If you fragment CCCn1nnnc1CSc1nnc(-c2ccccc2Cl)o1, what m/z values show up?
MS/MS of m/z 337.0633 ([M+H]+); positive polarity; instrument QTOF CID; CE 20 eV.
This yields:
peak_mz | I(rel) | assignment
87.986 | 14 | 
97.077 | 51 | 
114.038 | 12 | 
114.997 | 55 | C3H3N2OS+
115.008 | 39 | C2H3N4S+
138.995 | 23 | 
157.048 | 74 | 
158.014 | 31 | 
179.001 | 55 | C8H4ClN2O+
181.017 | 100 | C8H6ClN2O+
196.994 | 52 | C8H6ClN2S+
200.061 | 68 | 
212.989 | 9 | C8H6ClN2OS+
224.989 | 84 | C9H6ClN2OS+
234.080 | 30 | 
337.064 | 78 | C13H14ClN6OS+
